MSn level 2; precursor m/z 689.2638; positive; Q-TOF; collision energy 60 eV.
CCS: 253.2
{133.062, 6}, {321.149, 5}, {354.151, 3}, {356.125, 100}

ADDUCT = [2M+Na]+
FORMULA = C16H20ClN5O
SMILES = Cc1nnc(CNc2ccc(Cl)cc2C(=O)N2CCCC2)n1C
NAME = 4-chloro-N-[(4,5-dimethyl-4H-1,2,4-triazol-3-yl)methyl]-2-(pyrrolidine-1-carbonyl)aniline
